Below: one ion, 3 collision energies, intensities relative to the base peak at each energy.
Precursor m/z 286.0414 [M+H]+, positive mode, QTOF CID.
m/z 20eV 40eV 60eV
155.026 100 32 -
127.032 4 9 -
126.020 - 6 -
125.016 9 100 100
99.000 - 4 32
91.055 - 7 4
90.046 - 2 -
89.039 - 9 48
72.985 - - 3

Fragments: 155.026 C8H8ClO+; 89.039 C7H5+
Formula: C11H12ClN3O2S
Smiles: COc1cccc(Cl)c1Cn1cnnc1S(C)=O
Name: 4-[(2-chloro-6-methoxyphenyl)methyl]-3-methanesulfinyl-4H-1,2,4-triazole
